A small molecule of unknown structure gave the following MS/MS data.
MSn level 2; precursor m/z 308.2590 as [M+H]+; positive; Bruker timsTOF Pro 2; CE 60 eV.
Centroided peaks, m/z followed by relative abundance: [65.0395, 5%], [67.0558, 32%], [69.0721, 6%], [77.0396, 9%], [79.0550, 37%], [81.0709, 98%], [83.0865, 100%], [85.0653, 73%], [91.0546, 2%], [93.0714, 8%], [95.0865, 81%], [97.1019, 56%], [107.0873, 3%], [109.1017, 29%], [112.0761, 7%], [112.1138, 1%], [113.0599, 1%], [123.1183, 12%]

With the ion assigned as [M+H]+, the free molecule has mass 308.2590 - 1.0073 = 307.2517.
10 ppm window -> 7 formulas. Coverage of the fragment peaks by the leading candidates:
C12H33N7S -0.3 ppm, 42%
C19H33NO2 +1.9 ppm, 100%
C12H30FN7O +7.0 ppm, 42%
C14H31F2N5 -9.9 ppm, 42%
The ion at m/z 113.0599 discriminates the candidates: C19H33NO2 gives C6H9O2+, while C12H33N7S offers no subformula.
Top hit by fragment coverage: C19H33NO2 [+1.9 ppm, RDBE 4]
The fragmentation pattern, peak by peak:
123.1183 C9H15+, loss of C10H19NO2
109.1017 C8H13+, loss of C11H21NO2
97.1019 C7H13+, loss of C12H21NO2
95.0865 C7H11+, loss of C12H23NO2
85.0653 C5H9O+, loss of C14H25NO
83.0865 C6H11+, loss of C13H23NO2
81.0709 C6H9+, loss of C13H25NO2
79.0550 C6H7+, loss of C13H27NO2
67.0558 C5H7+, loss of C14H27NO2
Final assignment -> N-({[1,1'-bi(cyclohexane)]-1-yl}methyl)oxane-4-carboxamide, C19H33NO2, O=C(NCC1(C2CCCCC2)CCCCC1)C1CCOCC1
